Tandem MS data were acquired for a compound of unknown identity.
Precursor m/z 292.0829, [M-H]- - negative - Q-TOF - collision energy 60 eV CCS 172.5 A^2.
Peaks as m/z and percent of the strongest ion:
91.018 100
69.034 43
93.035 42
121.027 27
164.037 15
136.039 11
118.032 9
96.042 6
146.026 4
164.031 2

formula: C14H15NO6
smiles: O=C(c1ccc2c(c1)OCO2)N1CCC(O)(C(=O)O)CC1
